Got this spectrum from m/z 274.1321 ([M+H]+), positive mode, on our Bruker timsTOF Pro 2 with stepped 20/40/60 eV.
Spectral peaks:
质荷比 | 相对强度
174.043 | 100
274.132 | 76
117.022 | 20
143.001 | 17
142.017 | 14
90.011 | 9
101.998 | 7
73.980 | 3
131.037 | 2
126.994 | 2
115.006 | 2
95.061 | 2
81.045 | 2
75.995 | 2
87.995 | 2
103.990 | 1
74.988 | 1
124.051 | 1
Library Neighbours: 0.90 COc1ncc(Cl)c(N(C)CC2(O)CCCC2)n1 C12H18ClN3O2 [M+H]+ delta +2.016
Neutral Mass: 273.1244
Candidate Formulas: C12H20ClN3O2 (+1.5 ppm), C11H20N3O3P (+2.2 ppm), C7H20FN5O3S (-8.3 ppm); 16 CHNOPSFCl formulas within 10 ppm
Formula: C12H20ClN3O2
Fragments: 174.043 C6H9ClN3O+; 143.001 C5H4ClN2O+; 117.022 C4H6ClN2+
Smiles: COc1ncc(Cl)c(N(C)C(CO)CC(C)C)n1
Name: 2-[(5-chloro-2-methoxypyrimidin-4-yl)(methyl)amino]-4-methylpentan-1-ol
